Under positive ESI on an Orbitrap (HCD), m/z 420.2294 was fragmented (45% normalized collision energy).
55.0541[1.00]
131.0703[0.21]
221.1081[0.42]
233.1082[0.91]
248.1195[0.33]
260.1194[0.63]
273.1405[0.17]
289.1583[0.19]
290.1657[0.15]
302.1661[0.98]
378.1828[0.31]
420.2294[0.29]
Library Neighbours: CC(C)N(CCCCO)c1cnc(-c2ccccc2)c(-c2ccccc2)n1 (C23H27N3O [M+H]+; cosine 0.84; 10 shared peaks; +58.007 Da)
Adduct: [M+H]+
Formula: C25H29N3O3
Fragments: 302.1661 C20H20N3+; 260.1194 C17H14N3+; 233.1082 C16H13N2+; 221.1081 C15H13N2+; 55.0541 C4H7+
Groups: carboxylic acid; benzene ring
Smiles: CC(C)N(CCCCOCC(=O)O)c1cnc(-c2ccccc2)c(-c2ccccc2)n1
